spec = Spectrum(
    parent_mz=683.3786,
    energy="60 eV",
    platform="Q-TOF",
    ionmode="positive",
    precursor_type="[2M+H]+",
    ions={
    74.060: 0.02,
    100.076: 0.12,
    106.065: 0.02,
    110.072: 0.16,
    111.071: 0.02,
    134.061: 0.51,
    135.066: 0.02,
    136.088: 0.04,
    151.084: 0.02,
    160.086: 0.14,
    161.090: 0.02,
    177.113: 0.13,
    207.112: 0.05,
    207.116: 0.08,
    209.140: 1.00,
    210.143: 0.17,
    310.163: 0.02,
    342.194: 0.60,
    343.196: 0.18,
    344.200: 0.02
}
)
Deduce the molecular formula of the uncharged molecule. C18H23N5O2
Annotate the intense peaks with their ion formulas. 342.194 C18H24N5O2+, 209.140 C10H17N4O+, 160.086 C9H10N3+, 134.061 C8H8NO+, 110.072 C5H8N3+
Resolved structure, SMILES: COC1CC(c2nc(C3CC3)n[nH]2)N(C(=O)Cc2ccc(C)nc2)C1
